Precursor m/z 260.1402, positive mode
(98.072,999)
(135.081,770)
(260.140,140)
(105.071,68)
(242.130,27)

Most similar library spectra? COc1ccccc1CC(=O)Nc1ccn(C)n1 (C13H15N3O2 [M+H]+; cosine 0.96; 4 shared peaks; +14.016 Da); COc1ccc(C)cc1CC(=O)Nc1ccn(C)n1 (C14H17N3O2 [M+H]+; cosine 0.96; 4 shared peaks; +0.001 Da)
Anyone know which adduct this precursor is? [M+H]+
What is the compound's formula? C14H17N3O2
Fragment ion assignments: 135.081 C9H11O+; 105.071 C8H9+; 98.072 C4H8N3+
Annotated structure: c1(OC)ccc(C)cc1CC(=O)Nc1cc(C)n[nH]1
MS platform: Bruker timsTOF Pro 2
CE: 20 eV
Collision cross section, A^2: 163.3
